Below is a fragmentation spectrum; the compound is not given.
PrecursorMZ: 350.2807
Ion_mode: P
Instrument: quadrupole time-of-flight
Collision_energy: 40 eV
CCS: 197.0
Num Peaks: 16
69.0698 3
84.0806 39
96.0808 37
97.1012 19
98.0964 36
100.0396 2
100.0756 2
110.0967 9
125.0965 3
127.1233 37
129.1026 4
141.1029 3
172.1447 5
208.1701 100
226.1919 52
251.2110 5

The [M+H]+ assignment implies a neutral mass of 350.2807 - 1.0073 = 349.2734 Da.
With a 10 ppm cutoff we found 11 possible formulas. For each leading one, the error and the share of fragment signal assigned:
C13H35N9S -0.5 ppm, 51%
C20H35N3O2 +1.4 ppm, 99%
C13H32FN9O +5.8 ppm, 71%
C16H31N9 +9.1 ppm, 52%
Formula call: C20H35N3O2 | +1.4 ppm | RDBE 5
Product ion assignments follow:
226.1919 C12H24N3O+, loss of C8H12O
208.1701 C13H22NO+, loss of C7H14N2O
127.1233 C7H15N2+, loss of C13H21NO2
96.0808 C6H10N+, loss of C14H26N2O2
84.0806 C5H10N+, loss of C15H26N2O2
Observed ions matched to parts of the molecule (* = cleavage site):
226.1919 *N1CC(C)C(CNCC(=O)NCC2CC2)C1
208.1701 *C1CN(C(=O)CC2CCCCC2)CC1C
127.1233 *CNCC1CN(*)CC1C
96.0808 *CC1CN(*)CC1C
The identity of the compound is CC1CN(C(=O)CC2CCCCC2)CC1CNCC(=O)NCC1CC1, formula C20H35N3O2.
